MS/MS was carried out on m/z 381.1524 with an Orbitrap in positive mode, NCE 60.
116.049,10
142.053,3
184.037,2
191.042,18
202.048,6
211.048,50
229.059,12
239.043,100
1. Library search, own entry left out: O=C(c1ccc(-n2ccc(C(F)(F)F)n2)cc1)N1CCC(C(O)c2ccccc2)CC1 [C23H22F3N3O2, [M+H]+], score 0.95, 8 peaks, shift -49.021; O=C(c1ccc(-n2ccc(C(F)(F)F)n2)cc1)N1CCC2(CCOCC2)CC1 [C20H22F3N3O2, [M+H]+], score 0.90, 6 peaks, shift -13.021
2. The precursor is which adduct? [M+H]+
3. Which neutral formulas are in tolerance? C21H18F2N4O (+0.7 ppm), C18H19F3N4O2 (-2.3 ppm), C18H25ClN4OS (+3.6 ppm), C17H25N4O2PS (+4.1 ppm), C20H23ClF2N2O (-4.1 ppm); 58 CHNOPSFCl formulas within 5 ppm
4. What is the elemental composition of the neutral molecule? C18H19F3N4O2
5. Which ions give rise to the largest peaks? 239.043 C11H6F3N2O+; 211.048 C10H6F3N2+; 191.042 C10H5F2N2+
6. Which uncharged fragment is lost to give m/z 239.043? C7H14N2O
7. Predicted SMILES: CNC(=O)C1(NC(=O)c2cccc(-n3nccc3C(F)(F)F)c2)CCCC1
